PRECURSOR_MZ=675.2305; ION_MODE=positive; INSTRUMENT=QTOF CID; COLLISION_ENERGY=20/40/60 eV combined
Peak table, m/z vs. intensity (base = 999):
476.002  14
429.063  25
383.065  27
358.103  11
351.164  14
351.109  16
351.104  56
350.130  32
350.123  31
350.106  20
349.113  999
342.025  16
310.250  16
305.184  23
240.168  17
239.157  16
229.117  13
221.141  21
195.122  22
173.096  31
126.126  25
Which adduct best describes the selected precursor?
[2M+Na]+
exact_mass_neutral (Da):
326.1201
Formula:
C17H18N4OS
Structure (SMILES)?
c1nccc2c1CCCC2NC(=O)Cc1cn2c(C)csc2n1
